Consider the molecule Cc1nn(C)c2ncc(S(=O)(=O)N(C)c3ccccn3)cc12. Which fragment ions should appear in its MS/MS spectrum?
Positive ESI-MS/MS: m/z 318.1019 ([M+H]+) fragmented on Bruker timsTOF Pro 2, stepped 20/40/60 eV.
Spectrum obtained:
peakList <- data.frame(mz = c(78.0347, 79.0425, 80.0502, 107.0609, 108.0686, 119.0597, 134.0718, 146.0719, 162.0669, 174.0782, 210.0338, 318.1028),
  intensity = c(10, 49, 37, 37, 44, 8, 6, 49, 9, 8, 70, 100))
